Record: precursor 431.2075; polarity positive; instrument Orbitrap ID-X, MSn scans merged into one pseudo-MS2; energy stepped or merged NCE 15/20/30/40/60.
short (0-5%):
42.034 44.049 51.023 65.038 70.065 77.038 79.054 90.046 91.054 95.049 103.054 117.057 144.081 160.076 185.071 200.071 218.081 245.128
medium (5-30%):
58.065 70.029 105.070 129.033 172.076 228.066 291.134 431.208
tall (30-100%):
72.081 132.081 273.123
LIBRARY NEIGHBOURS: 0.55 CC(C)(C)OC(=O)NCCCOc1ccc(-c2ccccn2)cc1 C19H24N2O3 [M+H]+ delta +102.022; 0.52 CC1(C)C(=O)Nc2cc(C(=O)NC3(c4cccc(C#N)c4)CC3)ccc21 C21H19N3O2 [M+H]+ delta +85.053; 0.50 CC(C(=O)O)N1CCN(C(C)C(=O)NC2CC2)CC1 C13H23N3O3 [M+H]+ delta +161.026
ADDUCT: [M+H]+
FORMULA: C25H26N4O3
FRAGMENTS: 273.123 C15H17N2O3+; 132.081 C9H10N+; 105.070 C8H9+; 72.081 C4H10N+; 58.065 C3H8N+
DIAGNOSTIC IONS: 58.065 = dimethyliminium
SMILES: Cc1c(C(O)=C2C(=O)C(=O)N(CCN(C)C)C2c2ccccc2)cnn1-c1ccccc1
